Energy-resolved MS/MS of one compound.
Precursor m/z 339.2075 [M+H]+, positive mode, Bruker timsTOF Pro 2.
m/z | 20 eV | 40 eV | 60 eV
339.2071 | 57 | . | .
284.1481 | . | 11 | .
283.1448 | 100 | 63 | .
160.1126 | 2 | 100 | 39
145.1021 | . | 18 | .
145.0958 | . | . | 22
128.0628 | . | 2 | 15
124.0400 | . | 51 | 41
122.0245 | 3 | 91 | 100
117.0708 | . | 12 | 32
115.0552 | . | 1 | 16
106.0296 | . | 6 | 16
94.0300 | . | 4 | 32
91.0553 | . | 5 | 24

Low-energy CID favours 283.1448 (C17H19N2O2+), whereas high-energy CID favours 122.0245 (C6H4NO2+).
1. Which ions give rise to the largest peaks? 283.1448 C17H19N2O2+; 160.1126 C11H14N+; 145.1021 C11H13+; 128.0628 C10H8+; 124.0400 C6H6NO2+; 122.0245 C6H4NO2+; 117.0708 C9H9+; 115.0552 C9H7+
2. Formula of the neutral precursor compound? C21H26N2O2
3. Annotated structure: CC(C)COc1ccc(C(=O)N2CCC(c3ccccc3)C2C)cn1
